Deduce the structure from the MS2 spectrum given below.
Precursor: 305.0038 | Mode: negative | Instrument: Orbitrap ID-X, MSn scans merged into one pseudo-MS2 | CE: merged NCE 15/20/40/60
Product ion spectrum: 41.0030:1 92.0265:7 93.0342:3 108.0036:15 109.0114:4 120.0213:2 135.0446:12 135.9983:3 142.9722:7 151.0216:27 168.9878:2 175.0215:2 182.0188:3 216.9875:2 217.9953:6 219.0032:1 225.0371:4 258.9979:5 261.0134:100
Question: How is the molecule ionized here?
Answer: [M-H]-
Question: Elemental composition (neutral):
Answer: C15H11ClO3S
Question: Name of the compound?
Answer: 2-[(4-acetylphenyl)sulfanyl]-5-chlorobenzoic acid
Question: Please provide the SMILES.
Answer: CC(=O)c1ccc(Sc2ccc(Cl)cc2C(=O)O)cc1
